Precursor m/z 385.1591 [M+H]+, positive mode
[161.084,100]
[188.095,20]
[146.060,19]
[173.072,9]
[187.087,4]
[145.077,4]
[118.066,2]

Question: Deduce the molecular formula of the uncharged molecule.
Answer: C21H24N2O3S
Question: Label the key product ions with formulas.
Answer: 188.095 C11H12N2O+; 187.087 C11H11N2O+; 173.072 C10H9N2O+; 146.060 C9H8NO+; 145.077 C9H9N2+
Question: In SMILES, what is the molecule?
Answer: CCc1cc(=O)c2cc(NS(=O)(=O)c3ccc(CC(C)C)cc3)ccc2[nH]1
Question: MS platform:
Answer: Bruker timsTOF Pro 2
Question: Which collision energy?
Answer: 60 eV
Question: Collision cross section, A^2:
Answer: 202.9
